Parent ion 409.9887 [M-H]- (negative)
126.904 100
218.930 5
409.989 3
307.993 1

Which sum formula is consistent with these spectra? C16H14INO4. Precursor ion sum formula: C16H13INO4-. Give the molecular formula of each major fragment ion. 218.930 C6H4IO-; 126.904 I-. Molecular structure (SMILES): O=C(COc1ccc(I)cc1)NCc1ccc(C(=O)O)cc1. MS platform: Orbitrap ID-X. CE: NCE 30%.
